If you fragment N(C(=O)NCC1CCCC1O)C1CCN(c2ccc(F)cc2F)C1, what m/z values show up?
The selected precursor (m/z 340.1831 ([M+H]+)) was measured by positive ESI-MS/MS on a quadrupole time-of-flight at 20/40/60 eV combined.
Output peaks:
#Ion m/z	Abund (%)	Annotation
79.054	5	C6H7+
81.070	11	C6H9+
98.096	5	C6H12N+
113.020	5	C6H3F2+
116.107	15	C6H14NO+
120.025	5	C7H3FN+
127.036	4	C7H5F2+
140.031	54	C7H4F2N+
142.047	7	C7H6F2N+
154.047	4	C8H6F2N+
180.062	8	C10H8F2N+
182.078	100	C10H10F2N+
197.052	3	C9H7F2N2O+
199.105	74	C10H13F2N2+
225.084	29	C11H11F2N2O+
340.183	33	C17H24F2N3O2+
Collision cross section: 181.2
